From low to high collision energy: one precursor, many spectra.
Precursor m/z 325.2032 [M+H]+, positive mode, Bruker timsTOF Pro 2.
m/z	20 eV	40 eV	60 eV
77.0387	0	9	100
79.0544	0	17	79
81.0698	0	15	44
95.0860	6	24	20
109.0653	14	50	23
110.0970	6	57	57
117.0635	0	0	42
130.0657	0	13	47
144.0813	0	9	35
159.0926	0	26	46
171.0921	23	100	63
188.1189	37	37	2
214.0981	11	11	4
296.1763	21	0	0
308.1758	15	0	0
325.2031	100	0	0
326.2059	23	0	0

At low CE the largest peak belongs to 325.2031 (C19H25N4O+); by high CE, 77.0387 (C6H5+) is largest.
FRAGMENTS: 308.1758 C19H22N3O+, 296.1763 C18H22N3O+, 214.0981 C12H12N3O+, 188.1189 C11H14N3+, 171.0921 C11H11N2+, 159.0926 C10H11N2+, 110.0970 C7H12N+, 109.0653 C7H9O+
FORMULA: C19H24N4O
NAME: N-[2-(1-phenyl-1H-pyrazol-5-yl)ethyl]-2-azaspiro[3.4]octane-1-carboxamide
SMILES: C1(C(=O)NCCc2ccnn2-c2ccccc2)NCC12CCCC2
